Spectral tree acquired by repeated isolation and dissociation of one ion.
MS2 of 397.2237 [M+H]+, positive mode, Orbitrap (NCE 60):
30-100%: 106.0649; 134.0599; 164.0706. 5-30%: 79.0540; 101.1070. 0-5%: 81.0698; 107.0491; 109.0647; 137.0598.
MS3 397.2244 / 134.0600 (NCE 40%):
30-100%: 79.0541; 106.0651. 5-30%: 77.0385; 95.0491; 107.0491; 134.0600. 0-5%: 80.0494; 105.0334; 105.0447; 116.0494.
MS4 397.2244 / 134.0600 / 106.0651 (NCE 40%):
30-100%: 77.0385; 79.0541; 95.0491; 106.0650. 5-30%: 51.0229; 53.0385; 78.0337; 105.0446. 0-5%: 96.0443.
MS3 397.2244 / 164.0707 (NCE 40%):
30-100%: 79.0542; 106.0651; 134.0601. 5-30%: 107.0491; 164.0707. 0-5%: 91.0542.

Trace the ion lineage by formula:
C22H29N4O3+, minus C14H21N3O2 gives C8H8NO+, minus CO gives C7H8N+
C22H29N4O3+, minus C13H19N3O gives C9H10NO2+
formula: C22H28N4O3
smiles: Cc1ccc(NC(=O)NCC(c2ccc3c(c2)OCO3)N2CCN(C)CC2)cc1
